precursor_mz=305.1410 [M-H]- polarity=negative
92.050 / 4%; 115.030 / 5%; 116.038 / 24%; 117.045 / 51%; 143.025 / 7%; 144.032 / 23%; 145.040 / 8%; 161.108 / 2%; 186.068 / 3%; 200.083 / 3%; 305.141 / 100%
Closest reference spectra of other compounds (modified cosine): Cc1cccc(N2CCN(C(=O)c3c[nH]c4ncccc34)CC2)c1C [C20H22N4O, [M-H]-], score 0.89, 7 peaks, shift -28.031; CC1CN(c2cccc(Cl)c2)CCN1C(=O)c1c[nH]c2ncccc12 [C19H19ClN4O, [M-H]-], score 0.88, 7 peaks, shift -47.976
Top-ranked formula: C18H18N4O
Assign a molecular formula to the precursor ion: C18H17N4O-
Fragment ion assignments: 186.068 C10H8N3O-; 145.040 C8H5N2O-; 144.032 C8H4N2O-; 143.025 C8H3N2O-; 117.045 C7H5N2-; 116.038 C7H4N2-; 115.030 C7H3N2-; 92.050 C6H6N-
Deduced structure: O=C(c1c[nH]c2ncccc12)N1CCN(c2ccccc2)CC1
MS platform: Bruker timsTOF Pro 2
Energy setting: 40 eV
CCS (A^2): 179.4
